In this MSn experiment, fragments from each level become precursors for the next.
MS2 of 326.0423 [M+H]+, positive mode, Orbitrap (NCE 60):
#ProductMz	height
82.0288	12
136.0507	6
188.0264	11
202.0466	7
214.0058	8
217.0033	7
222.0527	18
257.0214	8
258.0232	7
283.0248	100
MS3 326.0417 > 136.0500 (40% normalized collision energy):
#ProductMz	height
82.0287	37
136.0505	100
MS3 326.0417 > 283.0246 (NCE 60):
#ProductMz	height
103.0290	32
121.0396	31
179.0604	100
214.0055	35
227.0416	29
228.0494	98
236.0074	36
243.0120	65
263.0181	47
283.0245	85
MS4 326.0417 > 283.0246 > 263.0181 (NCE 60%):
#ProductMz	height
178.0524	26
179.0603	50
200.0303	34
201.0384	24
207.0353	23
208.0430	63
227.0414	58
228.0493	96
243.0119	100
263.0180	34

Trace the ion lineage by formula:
C13H8ClF3N5+ -(HN3)-> C13H7ClF3N2+ -(FH)-> C13H6ClF2N2+
- Molecular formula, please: C13H7ClF3N5
- Structural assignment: FC(F)(F)c1cc(-c2cncc(-c3nn[nH]n3)c2)ccc1Cl
